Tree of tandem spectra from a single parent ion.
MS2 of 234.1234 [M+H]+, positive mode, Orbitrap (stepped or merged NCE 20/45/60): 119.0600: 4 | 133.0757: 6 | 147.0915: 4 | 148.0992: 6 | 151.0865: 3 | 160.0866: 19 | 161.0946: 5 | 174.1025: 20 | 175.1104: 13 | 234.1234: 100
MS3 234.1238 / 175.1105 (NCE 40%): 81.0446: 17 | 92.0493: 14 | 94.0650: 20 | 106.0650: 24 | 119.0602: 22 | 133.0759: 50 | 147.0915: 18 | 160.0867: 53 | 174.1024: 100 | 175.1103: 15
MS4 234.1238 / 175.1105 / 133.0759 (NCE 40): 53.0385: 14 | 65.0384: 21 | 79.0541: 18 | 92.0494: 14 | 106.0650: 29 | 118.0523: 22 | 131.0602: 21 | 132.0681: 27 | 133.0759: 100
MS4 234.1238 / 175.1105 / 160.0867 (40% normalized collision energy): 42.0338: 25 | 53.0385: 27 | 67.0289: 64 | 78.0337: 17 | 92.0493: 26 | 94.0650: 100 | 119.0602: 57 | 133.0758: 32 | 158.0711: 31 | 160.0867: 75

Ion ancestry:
C12H16N3O2+, minus C2H3O2 gives C10H13N3+, minus C2H4N gives C8H9N2+
C12H16N3O2+, minus C2H3O2 gives C10H13N3+, minus CH3 gives C9H10N3+
{"formula": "C12H15N3O2", "smiles": "Cc1cc2nc(C)c(CCC(=O)O)c(C)n2n1"}
